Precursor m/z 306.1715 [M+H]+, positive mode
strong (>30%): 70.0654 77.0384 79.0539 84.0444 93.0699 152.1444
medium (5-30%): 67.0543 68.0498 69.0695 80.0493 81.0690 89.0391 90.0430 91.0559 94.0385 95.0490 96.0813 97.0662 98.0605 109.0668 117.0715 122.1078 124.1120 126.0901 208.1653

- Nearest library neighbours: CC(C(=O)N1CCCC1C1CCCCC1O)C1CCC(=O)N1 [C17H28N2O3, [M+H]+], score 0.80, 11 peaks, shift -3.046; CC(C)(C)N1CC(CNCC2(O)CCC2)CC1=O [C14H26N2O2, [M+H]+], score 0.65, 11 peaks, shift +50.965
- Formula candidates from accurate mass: C15H28FNS2 (-1.6 ppm), C17H23NO4 (+5.0 ppm), C12H23F4NO3 (+9.2 ppm); 18 CHNOPSFCl formulas within 10 ppm
- Best-fit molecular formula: C17H23NO4
- Top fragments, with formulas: 93.0699 C7H9+, 84.0444 C4H6NO+, 79.0539 C6H7+, 77.0384 C6H5+, 70.0654 C4H8N+
- Signature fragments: 91.0559 = benzyl/tropylium, 77.0384 = phenyl
- Which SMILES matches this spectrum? CC(Oc1cccc(CO)c1)C(=O)N1CC2(CCCOC2)C1
- MS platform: Bruker timsTOF Pro 2
- Energy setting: 60 eV
- CCS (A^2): 174.9
